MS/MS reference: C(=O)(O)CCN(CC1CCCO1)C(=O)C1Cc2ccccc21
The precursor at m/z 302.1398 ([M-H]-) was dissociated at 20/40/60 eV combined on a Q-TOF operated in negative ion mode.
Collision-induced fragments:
Major (>30%) | 230.119 [C14H16NO2-]; 172.098 [C8H14NO3-]; 302.141 [C17H20NO4-]
Moderate (5-30%) | 103.056 [C8H7-]; 175.077; 144.046 [C9H6NO-]; 146.061 [C9H8NO-]
Minor (<5%) | 119.050 [C8H7O-]; 130.042 [C9H6O-]; 284.130 [C17H18NO3-]; 131.050 [C9H7O-]
CCS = 178.9
